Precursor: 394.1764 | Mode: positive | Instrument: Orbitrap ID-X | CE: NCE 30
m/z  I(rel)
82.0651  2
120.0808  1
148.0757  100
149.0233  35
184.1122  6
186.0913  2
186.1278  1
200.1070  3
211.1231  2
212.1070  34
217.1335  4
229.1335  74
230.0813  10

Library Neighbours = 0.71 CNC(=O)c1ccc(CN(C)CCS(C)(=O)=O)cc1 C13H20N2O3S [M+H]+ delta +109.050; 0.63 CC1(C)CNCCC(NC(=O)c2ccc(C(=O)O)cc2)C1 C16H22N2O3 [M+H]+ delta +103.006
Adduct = [M+H]+
Formula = C22H23N3O4
Precursor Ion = C22H24N3O4+
Class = Organoheterocyclic compounds > Piperidines > N-acylpiperidines
Groups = amide; lactam; aniline nitrogen; benzene ring; piperidine
Smiles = c1cc2c(cc1C(=O)N1CCC3(CC1)NC(=O)c1cc(C)ccc1N3C)OCO2
